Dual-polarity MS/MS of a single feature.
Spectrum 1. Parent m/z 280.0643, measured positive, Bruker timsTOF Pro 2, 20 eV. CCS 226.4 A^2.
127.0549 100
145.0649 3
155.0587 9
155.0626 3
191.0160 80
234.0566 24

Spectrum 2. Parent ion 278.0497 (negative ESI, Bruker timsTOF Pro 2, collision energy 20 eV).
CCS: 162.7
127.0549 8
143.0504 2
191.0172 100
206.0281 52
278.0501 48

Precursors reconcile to 279.0570 from 280.0643 as [M+H]+; 279.0570 from 278.0497 as [M-H]-.
MolecularFormula:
C13H13NO4S
Which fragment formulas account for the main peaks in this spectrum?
from the [M+H]+ precursor, 234.0566 C12H12NO2S+, 191.0160 C10H7O2S+, 127.0549 C10H7+
In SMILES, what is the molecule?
c1ccc2cc(S(=O)(=O)NC(C)C(=O)O)ccc2c1
Compound:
(2R)-2-(naphthalene-2-sulfonamido)propanoic acid
